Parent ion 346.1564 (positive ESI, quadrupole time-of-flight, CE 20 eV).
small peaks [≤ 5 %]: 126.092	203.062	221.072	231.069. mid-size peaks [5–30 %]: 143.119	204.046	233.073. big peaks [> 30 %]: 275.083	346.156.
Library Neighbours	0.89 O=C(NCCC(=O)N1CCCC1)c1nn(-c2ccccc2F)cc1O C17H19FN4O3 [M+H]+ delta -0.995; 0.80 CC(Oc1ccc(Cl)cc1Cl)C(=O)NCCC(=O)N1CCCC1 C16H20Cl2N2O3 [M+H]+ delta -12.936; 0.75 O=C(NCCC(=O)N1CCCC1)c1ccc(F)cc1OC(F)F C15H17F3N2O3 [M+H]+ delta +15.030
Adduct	[M+H]+
Neutral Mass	345.1489
Formula	C18H20FN3O3
Neutral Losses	C4H9N (pyrrolidine) to 275.083
Smiles	C(=O)(CCNC(=O)c1c[nH]c2c(C)cc(F)cc2c1=O)N1CCCC1
